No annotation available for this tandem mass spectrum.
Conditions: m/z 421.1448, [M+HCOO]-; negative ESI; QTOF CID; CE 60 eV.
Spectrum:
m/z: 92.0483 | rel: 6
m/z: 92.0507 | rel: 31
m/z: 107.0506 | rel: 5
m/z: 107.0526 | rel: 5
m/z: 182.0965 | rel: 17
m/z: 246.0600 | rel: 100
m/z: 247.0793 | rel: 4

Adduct [M+HCOO]- -> M = 421.1448 - 44.9982 = 376.1466 Da
Formula: C19H24N2O4S, +2.4 ppm, RDBE 9 (one of 107 candidates at 10 ppm).
Interpreting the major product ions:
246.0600 C13H12NO2S-, loss of C7H13NO4
92.0507 C6H6N-, loss of C14H19NO6S
Each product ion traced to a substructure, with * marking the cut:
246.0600 *N(c1ccccc1)S(=O)(=O)c1ccc(C)cc1
92.0507 *N(*)c1ccccc1
Best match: Cc1ccc(S(=O)(=O)N(CCC(=O)NCCCO)c2ccccc2)cc1 [C19H24N2O4S]
